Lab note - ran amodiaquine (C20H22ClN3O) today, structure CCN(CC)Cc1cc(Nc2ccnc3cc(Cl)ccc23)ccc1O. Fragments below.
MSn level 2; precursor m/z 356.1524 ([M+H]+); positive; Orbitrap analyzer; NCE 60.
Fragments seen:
Abundant, 30-100%: 255.068 [C15H12ClN2+],283.063 [C16H12ClN2O+] | Less abundant, 5-30%: 177.034,202.042,219.092 [C15H11N2+],220.100 [C15H12N2+],228.057,238.042 [C15H9ClN+]
